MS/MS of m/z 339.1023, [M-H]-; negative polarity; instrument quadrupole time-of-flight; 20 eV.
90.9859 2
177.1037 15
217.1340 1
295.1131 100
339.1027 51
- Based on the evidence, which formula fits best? C15H20N2O5S
- Losses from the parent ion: CO2 (carbon dioxide) to 295.1131
- What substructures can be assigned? carboxylic acid, amide, sulfone, pyridine
- What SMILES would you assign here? CCCCN(C(=O)c1ccc(C(=O)O)nc1)C1CCS(=O)(=O)C1
